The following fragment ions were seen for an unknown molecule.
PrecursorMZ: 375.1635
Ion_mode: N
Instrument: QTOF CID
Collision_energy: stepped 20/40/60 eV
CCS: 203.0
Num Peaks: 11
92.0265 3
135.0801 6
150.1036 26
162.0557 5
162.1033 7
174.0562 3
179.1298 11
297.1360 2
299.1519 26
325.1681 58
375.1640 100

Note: [M-H]- assumed; M = 375.1635 + 1.0073 = 376.1708 Da.
10 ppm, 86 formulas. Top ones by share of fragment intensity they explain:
C19H22F2N4O2 -0.8 ppm, 100%
C14H23ClF2N8 +1.5 ppm, 100%
C12H22F2N10S -2.6 ppm, 100%
C14H20N10O3 -3.2 ppm, 100%
Both C19H22F2N4O2 and C14H20N10O3 annotate the same product ions, yet the formula is C19H22F2N4O2 (-0.8 ppm, RDBE 10).
Working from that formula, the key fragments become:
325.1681 C18H21N4O2-, loss of CF2
299.1519 C16H19N4O2-, loss of C3H2F2
179.1298 C9H15N4-, loss of C10H6F2O2
162.1033 C9H12N3-, loss of C10H9F2NO2
150.1036 C8H12N3-, loss of C11H9F2NO2
This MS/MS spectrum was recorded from CCc1nc(C2CCN(C(=O)c3ccc(OC4CC4(F)F)cc3)CC2)n[nH]1, which has the formula C19H22F2N4O2.
Isomers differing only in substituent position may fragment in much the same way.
